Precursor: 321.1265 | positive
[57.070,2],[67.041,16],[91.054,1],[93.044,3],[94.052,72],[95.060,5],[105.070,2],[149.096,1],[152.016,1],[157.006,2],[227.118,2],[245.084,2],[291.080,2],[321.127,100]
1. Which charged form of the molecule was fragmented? [M+H]+
2. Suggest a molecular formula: C16H20N2O3S
3. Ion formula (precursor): C16H21N2O3S+
4. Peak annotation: 95.060 C5H7N2+, 94.052 C5H6N2+, 93.044 C5H5N2+
5. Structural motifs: methoxy, sulfonamide, benzene ring, pyridine
6. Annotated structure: COc1ccc(C(C)(C)C)cc1S(=O)(=O)Nc1cccnc1
7. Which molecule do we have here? 5-tert-butyl-2-methoxy-N-pyridin-3-ylbenzenesulfonamide
8. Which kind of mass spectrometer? Orbitrap ID-X
9. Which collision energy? NCE 15/20/45/60 merged
